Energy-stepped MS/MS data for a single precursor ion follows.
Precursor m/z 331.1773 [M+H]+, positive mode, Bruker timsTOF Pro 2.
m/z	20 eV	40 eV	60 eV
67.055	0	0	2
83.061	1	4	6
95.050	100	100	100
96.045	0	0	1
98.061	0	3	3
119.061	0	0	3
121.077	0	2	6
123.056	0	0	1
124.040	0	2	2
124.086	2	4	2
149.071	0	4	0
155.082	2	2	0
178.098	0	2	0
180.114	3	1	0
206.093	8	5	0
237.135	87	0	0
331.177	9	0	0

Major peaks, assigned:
237.135 C11H17N4O2+, 95.050 C6H7O+
Q: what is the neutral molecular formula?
C17H22N4O3
What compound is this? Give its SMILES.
Cc1ccc(CN(C)C(=O)C2CC(=O)N(C)C2c2nccn2C)o1
